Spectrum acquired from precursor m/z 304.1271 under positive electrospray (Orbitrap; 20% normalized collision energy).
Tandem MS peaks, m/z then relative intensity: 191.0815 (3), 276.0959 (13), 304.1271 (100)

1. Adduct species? [M+H]+
2. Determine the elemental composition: C13H16F3N3O2
3. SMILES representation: CN(CC(F)(F)F)C(=O)Cn1cnc(C2CCC2)cc1=O
